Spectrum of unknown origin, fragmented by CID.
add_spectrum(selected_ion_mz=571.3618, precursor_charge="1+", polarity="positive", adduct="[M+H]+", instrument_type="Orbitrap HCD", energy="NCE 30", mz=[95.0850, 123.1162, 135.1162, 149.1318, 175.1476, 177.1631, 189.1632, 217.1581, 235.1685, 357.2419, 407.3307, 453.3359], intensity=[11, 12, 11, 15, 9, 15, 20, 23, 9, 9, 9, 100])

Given [M+H]+, one obtains M = 571.3618 - 1.0073 = 570.3545 Da.
Got 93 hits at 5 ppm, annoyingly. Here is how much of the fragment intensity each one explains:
C28H51N4O6P -0.2 ppm, 100%
C35H51FO3S +0.4 ppm, 100%
C27H47FN6O6 +0.7 ppm, 100%
C34H50O7 -2.0 ppm, 100%
Tied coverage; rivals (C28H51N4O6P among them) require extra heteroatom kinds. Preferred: C34H50O7, -2.0 ppm, RDBE 10.
Main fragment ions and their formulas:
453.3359 C30H45O3+, loss of C4H6O4
235.1685 C15H23O2+, loss of C19H28O5
217.1581 C15H21O+, loss of C19H30O6
189.1632 C14H21+, loss of C20H30O7
177.1631 C13H21+, loss of C21H30O7
149.1318 C11H17+, loss of C23H34O7
135.1162 C10H15+, loss of C24H36O7
123.1162 C9H15+, loss of C25H36O7
95.0850 C7H11+, loss of C27H40O7
Observed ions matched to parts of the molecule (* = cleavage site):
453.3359 *C1CCC2(C)C(CCC3(C)C2C(=O)C=C2C4CC(C)(C(=O)O)CCC4(C)CCC23C)C1(C)C
235.1685 *C=C1C2CC(C)(C(=O)O)CCC2(C)CCC1(*)C
Top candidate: carbenoxolone, C34H50O7, SMILES C(=O)(O)CCC(=O)OC1CCC2(C)C(CCC3(C)C2C(=O)C=C2C4CC(C)(C(=O)O)CCC4(C)CCC23C)C1(C)C
Class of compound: Triterpenoids
